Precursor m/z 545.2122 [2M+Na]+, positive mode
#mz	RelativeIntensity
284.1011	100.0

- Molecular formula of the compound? C13H15N3O3
- Which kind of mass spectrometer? Bruker timsTOF Pro 2
- Collision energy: 20 eV
- CCS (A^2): 221.9
